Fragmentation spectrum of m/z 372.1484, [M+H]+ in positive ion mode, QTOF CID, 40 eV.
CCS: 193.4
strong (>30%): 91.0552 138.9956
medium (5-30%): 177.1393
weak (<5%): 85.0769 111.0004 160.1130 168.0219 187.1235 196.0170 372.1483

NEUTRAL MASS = 371.1401
PRECURSOR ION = C20H23ClN3O2+
FRAGMENTS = 177.1393 C11H17N2+; 138.9956 C7H4ClO+; 91.0552 C7H7+
DIAGNOSTIC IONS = 91.0552 = benzyl/tropylium
FORMULA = C20H22ClN3O2
RDBE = 11
GROUPS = amide; tertiary amine; benzene ring; pyrrolidine; aryl chloride
NAME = N-(1-benzylpyrrolidin-3-yl)-2-[(3-chlorophenyl)formamido]acetamide
SMILES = O=C(CNC(=O)c1cccc(Cl)c1)NC1CCN(Cc2ccccc2)C1
